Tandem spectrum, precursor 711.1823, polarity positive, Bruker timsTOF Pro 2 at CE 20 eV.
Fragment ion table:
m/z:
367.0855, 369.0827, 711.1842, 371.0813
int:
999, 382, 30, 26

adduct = [2M+Na]+
formula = C15H21ClN2O3S
